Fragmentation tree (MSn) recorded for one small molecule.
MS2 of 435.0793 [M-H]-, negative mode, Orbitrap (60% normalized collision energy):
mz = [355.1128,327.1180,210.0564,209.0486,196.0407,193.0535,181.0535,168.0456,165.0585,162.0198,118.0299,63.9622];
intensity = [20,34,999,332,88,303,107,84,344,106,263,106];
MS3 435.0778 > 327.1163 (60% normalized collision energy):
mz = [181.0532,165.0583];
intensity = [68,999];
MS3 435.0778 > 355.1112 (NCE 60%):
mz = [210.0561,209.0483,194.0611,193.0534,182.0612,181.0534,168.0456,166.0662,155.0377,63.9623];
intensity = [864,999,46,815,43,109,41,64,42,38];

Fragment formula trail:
C20H20ClN2O5S- -(CHClO2)-> C19H19N2O3S-
Empirical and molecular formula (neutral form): C20H21ClN2O5S. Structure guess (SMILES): O=C(Nc1ccccc1C(=O)O)c1cc(S(=O)(=O)N2CCCCCC2)ccc1Cl.
